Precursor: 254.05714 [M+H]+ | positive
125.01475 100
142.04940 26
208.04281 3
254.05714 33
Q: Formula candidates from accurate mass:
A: C7H13Cl2N5O (+0.6 ppm), C6H13ClN5O2P (+1.3 ppm), C12H12ClNO3 (-2.8 ppm); 12 CHNOPSFCl formulas within 5 ppm
Q: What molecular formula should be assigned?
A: C12H12ClNO3
Q: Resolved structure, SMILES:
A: C(=O)(O)C1CC(=O)N(Cc2ccccc2Cl)C1
Q: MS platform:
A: Orbitrap ID-X
Q: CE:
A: NCE 20%
